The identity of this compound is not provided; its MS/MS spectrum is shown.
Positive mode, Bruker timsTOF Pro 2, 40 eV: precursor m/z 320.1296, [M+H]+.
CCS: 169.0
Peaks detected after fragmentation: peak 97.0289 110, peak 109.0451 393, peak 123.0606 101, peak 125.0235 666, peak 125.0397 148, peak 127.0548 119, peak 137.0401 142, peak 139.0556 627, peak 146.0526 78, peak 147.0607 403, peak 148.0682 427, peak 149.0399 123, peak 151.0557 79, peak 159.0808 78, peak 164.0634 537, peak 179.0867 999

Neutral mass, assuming [M+H]+: 320.1296 - 1.0073 = 319.1223 Da.
Taking C17H18FNO4 from the 45 candidates at 10 ppm (+1.1 ppm error, RDBE 9).
Candidate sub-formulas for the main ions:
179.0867 C11H12FO+, loss of C6H7NO3
164.0634 C10H9FO+, loss of C7H10NO3
148.0682 C10H9F+, loss of C7H10NO4
139.0556 C8H8FO+, loss of C9H11NO3
125.0235 C6H5O3+, loss of C11H14FNO
For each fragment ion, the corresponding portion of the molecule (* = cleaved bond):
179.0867 *CCCC(*)c1ccc(OC)c(F)c1
164.0634 *CCC(*)c1ccc(OC)c(F)c1
139.0556 *C(*)c1ccc(OC)c(F)c1
125.0235 *Cc1ccoc1C(=O)O
In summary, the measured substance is c1(C2CCCN2Cc2ccoc2C(=O)O)ccc(OC)c(F)c1, of composition C17H18FNO4.
